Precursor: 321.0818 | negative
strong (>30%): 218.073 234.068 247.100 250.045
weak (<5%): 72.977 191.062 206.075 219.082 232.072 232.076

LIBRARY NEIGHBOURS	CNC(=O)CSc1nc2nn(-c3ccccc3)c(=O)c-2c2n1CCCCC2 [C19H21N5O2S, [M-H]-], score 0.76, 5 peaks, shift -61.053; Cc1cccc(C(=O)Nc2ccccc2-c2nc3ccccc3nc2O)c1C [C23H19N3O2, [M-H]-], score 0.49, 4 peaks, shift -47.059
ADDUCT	[M-H]-
NEUTRAL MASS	322.0888
FORMULA	C17H14N4OS
SMILES	CNC(=O)CSc1nc2ccccc2c2nc3ccccc3n12
INSTRUMENT	Bruker timsTOF Pro 2
COLLISION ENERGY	20/40/60 eV combined
CCS	171.6
